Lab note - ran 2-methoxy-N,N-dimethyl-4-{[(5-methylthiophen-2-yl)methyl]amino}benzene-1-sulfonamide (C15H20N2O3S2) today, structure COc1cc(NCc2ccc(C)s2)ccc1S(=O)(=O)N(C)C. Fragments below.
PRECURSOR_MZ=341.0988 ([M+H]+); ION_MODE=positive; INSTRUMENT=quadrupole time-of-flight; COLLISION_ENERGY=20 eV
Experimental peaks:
111.0267	65	C6H7S+
122.0607	4	C7H8NO+
134.0607	5	C8H8NO+
198.0928	7
202.0692	4	C12H12NS+
232.0803	6	C13H14NOS+
248.0750	26
296.0415	100	C13H14NO3S2+
Collision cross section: 181.1
